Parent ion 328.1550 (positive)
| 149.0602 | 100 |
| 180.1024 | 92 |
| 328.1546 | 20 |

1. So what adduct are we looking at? [M+H]+
2. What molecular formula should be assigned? C19H21NO4
3. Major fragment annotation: 180.1024 C10H14NO2+; 149.0602 C9H9O2+
4. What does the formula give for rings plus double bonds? 10
5. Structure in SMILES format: c1cc(C(=O)N(C)CC2COc3ccccc3O2)c(O)cc1CC
6. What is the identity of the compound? N-[(2,3-dihydro-1,4-benzodioxin-2-yl)methyl]-4-ethyl-2-hydroxy-N-methylbenzamide
7. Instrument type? Bruker timsTOF Pro 2
8. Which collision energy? 20 eV
9. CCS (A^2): 169.1
